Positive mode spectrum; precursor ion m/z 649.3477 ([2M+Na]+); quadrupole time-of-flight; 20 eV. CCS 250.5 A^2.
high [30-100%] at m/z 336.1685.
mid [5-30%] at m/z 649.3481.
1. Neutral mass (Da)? 313.1790
2. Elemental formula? C18H23N3O2
3. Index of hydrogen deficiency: 9
